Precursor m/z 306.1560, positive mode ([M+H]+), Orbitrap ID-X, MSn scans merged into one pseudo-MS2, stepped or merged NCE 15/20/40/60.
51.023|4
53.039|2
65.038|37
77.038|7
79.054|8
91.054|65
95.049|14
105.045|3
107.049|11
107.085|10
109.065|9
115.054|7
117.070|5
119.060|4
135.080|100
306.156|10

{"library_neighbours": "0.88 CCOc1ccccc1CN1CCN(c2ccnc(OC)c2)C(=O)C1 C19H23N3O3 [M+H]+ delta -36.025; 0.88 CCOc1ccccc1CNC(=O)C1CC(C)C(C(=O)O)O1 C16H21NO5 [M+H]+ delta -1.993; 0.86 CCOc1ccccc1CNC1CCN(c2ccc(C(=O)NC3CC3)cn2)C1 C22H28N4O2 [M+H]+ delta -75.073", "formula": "C14H19N5O3", "fragments": "135.080 C9H11O+; 109.065 C7H9O+; 107.085 C8H11+; 107.049 C7H7O+; 95.049 C6H7O+; 91.054 C7H7+; 79.054 C6H7+; 65.038 C5H5+", "diagnostic_ions": "91.054 = benzyl/tropylium; 77.038 = phenyl", "smiles": "n1onc(N)c1C(=O)NCCNCc1ccccc1OCC", "name": "4-amino-N-{2-[(2-ethoxybenzyl)amino]ethyl}-1,2,5-oxadiazole-3-carboxamide"}
